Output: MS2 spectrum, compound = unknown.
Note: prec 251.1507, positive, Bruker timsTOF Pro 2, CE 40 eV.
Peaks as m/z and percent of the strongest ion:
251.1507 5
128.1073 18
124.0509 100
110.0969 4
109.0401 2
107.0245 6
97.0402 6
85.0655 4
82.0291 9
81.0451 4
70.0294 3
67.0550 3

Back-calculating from [M+H]+, 251.1507 - 1.0073 yields a neutral mass of 250.1434 Da.
Formula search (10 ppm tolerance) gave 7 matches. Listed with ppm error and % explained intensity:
C12H18N4O2 +1.8 ppm, 98%
C9H19FN4O3 -2.8 ppm, 18%
C10H23N2O3P -4.8 ppm, 18%
Fragment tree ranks C12H18N4O2 first (+1.8 ppm, RDBE 6).
Interpretation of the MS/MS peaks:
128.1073 C7H14NO+, loss of C5H5N3O
124.0509 C5H6N3O+, loss of C7H13NO
110.0969 C7H12N+, loss of C5H7N3O2
107.0245 C5H3N2O+, loss of C7H16N2O
85.0655 C5H9O+, loss of C7H10N4O
82.0291 C4H4NO+, loss of C8H15N3O
81.0451 C4H5N2+, loss of C8H14N2O2
70.0294 C3H4NO+, loss of C9H15N3O
Cleaved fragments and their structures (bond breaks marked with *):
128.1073 *N1CCOC2CCCC21
124.0509 *C(=O)c1cnn(C)c1N
107.0245 *C(=O)c1cnn(C)c1*
85.0655 *OC1CCCC1*
Best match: Cn1ncc(C(=O)N2CCOC3CCCC32)c1N [C12H18N4O2]
